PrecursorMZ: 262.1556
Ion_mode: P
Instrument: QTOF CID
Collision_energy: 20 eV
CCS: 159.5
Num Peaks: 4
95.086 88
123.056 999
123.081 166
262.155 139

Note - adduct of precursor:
[M+H-CH3OH]+
Formulas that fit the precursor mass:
C15H23N3O3 (+2.0 ppm), C13H25F2N3S (+2.8 ppm), C10H24ClN7O (+5.0 ppm), C15H23F4N (-7.2 ppm), C15H26ClF2N (+8.0 ppm); 13 CHNOPSFCl formulas within 10 ppm
Molecular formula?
C15H23N3O3
Seeing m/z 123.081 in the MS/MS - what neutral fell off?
C6H9N3O
Predicted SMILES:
Cn1cc(C(=O)NC2CCCCCC2C(=O)OC)c(C)n1
